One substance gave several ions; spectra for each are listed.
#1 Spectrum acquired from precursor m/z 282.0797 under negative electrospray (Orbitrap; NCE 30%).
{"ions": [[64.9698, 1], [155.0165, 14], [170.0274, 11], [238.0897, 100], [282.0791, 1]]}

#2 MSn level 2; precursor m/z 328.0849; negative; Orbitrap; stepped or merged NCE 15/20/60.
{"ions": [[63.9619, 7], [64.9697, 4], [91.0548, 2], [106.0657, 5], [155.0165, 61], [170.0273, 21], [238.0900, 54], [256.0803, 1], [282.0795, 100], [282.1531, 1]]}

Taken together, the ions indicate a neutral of 283.0870 from 282.0797 as [M-H]-; 283.0867 from 328.0849 as [M+HCOO]-.
Write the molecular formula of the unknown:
C13H17NO4S
Fragment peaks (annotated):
from the [M+HCOO]- precursor, 282.0795 C13H16NO4S-; 238.0900 C12H16NO2S-; 170.0273 C7H8NO2S-; 155.0165 C7H7O2S-; 63.9619 O2S-
Output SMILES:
Cc1ccc(S(=O)(=O)N2CCCC(C(=O)O)C2)cc1
